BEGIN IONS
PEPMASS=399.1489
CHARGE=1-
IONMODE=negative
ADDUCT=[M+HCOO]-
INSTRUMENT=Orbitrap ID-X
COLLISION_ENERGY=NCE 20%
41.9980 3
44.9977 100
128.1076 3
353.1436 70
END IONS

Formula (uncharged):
C18H24ClFN2O2
What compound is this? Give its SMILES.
C1C(NC(=O)N(C)CC2(O)CCCC2)CC1c1ccc(F)c(Cl)c1
